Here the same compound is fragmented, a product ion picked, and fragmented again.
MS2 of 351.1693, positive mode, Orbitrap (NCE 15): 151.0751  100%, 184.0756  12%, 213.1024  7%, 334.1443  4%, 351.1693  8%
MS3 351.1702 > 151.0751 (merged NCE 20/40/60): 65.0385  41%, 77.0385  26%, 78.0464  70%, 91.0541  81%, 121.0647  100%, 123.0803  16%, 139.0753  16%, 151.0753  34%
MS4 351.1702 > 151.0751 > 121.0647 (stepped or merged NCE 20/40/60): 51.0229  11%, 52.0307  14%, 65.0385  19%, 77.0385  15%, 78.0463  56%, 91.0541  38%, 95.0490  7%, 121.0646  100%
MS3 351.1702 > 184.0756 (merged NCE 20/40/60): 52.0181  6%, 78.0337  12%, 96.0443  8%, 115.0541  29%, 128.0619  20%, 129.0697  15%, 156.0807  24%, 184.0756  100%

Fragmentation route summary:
C21H23N2O3+ -(C12H12N2O)-> C9H11O2+ -(CH2O)-> C8H9O+
C21H23N2O3+ -(C9H13NO2)-> C12H10NO+
Question: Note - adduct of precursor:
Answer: [M+H]+
Question: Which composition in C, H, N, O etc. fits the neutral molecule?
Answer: C21H22N2O3
Question: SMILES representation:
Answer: COc1ccc(OC)c(CNC(=O)c2cc(-c3ccccc3)cn2C)c1
Question: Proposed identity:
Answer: N-[(2,5-DIMETHOXYPHENYL)METHYL]-1-METHYL-4-PHENYL-1H-PYRROLE-2-CARBOXAMIDE
